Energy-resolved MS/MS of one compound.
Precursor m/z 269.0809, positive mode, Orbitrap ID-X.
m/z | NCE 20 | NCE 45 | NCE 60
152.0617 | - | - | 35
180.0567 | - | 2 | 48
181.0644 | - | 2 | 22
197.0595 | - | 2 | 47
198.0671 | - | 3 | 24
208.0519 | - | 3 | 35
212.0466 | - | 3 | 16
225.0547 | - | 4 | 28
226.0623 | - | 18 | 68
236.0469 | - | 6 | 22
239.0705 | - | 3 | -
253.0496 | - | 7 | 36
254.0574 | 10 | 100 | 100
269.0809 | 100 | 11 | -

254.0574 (C15H10O4+) becomes the base peak at high energy, while 269.0809 (C16H13O4+) holds that role at low energy.
{"adduct": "[M+H]+", "fragments": "254.0574 C15H10O4+, 253.0496 C15H9O4+, 236.0469 C15H8O3+, 226.0623 C14H10O3+, 225.0547 C14H9O3+, 212.0466 C13H8O3+, 208.0519 C14H8O2+, 198.0671 C13H10O2+", "formula": "C16H12O4", "name": "Rubiadin 1-methyl ether", "smiles": "C1(=O)c2ccccc2C(=O)c2c1cc(O)c(C)c2OC"}
